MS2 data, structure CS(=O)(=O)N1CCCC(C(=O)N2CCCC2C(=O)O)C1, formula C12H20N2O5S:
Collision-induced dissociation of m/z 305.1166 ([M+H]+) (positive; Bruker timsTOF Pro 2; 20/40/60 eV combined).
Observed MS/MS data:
- picco 70.0661 int. 0.13 "C4H8N+"
- picco 82.0657 int. 0.03 "C5H8N+"
- picco 83.0736 int. 0.04 "C5H9N+"
- picco 84.0814 int. 0.46 "C5H10N+"
- picco 108.0120 int. 0.10 "C2H6NO2S+"
- picco 116.0714 int. 0.49 "C5H10NO2+"
- picco 162.0594 int. 1.00 "C6H12NO2S+"
- picco 190.0543 int. 0.24 "C7H12NO3S+"
- picco 259.1119 int. 0.37 "C11H19N2O3S+"
- picco 287.1060 int. 0.04 "C12H19N2O4S+"
- picco 305.1172 int. 0.55 "C12H21N2O5S+"
